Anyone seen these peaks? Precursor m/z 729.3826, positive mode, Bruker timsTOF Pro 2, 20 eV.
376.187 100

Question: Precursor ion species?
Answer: [2M+Na]+
Question: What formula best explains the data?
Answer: C18H23N7O
Question: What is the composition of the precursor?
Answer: C36H46N14NaO2+
